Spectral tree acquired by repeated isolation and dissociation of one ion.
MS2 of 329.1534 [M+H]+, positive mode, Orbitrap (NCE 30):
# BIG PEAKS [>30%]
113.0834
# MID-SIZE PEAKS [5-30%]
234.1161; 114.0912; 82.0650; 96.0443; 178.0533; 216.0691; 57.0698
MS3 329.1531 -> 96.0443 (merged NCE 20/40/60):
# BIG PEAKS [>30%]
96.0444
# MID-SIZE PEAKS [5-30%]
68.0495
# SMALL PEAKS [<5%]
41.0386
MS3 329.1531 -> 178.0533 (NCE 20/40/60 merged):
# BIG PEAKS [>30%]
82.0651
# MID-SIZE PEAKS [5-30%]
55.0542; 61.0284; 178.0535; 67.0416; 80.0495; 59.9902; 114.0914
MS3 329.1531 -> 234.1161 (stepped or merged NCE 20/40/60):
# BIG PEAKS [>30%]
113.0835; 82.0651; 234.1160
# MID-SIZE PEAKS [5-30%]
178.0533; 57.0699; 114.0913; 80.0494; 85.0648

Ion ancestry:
C15H25N2O4S+ -(C10H19NO3S)-> C5H6NO+
C15H25N2O4S+ -(C9H13NO)-> C6H12NO3S+
C15H25N2O4S+ -(C5H5NO)-> C10H20NO3S+
FORMULA: C15H24N2O4S
SMILES: COC1CC(COc2cccnc2)N(S(=O)(=O)CC(C)C)C1
